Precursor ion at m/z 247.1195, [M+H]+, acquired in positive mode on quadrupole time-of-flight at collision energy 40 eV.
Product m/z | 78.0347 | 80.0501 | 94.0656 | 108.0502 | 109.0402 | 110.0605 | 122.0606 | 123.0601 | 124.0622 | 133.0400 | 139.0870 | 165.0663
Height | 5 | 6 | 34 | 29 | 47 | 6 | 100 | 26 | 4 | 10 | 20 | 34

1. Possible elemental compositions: C12H14N4O2 (+2.2 ppm), C9H15FN4O3 (-2.4 ppm), C12H22OS2 (+4.1 ppm), C10H19N2O3P (-4.5 ppm), C6H16F2N4O4 (-7.1 ppm); 11 CHNOPSFCl formulas within 10 ppm
2. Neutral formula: C12H14N4O2
3. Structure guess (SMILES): COc1ccc(CNC(=O)c2cc(C)n[nH]2)cn1
